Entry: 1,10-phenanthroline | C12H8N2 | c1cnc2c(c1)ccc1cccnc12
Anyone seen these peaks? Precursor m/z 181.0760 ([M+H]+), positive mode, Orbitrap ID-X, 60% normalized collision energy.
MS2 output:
high | 181.0763 [C12H9N2+]
mid | 154.0653
low | 127.0544, 155.0605, 179.0609
